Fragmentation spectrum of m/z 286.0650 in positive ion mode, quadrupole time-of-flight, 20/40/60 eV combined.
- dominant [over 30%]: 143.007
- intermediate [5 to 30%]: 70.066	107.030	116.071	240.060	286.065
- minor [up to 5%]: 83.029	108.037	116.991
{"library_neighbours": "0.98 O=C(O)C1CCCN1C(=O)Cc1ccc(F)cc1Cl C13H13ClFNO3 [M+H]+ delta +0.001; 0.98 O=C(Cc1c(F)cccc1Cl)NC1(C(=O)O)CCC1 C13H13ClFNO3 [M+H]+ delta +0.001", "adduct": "[M+H]+", "candidate_formulas": "C9H14F2NO5P (-0.1 ppm), C13H13ClFNO3 (+3.2 ppm), C10H11N3O7 (-6.9 ppm), C10H17ClFNO3S (-8.6 ppm), C14H8FN3O3 (+9.7 ppm); 41 CHNOPSFCl formulas within 10 ppm", "formula": "C13H13ClFNO3", "neutral_losses": "CH2O2 (formic acid (or H2O + CO)) to 240.060", "diagnostic_ions": "70.066 = pyrrolinium (proline/pyrrolidine immonium)", "smiles": "O=C(O)C1CCCN1C(=O)Cc1c(F)cccc1Cl"}
